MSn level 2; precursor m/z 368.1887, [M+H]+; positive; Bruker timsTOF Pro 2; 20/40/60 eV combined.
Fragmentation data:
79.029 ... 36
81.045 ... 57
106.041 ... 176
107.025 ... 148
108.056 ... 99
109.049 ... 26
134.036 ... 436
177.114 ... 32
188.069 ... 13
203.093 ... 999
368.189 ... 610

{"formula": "C20H22FN5O", "smiles": "CC(C)c1nnc2ccc(NC(=O)NC3CC(c4cccc(F)c4)C3)cn12"}
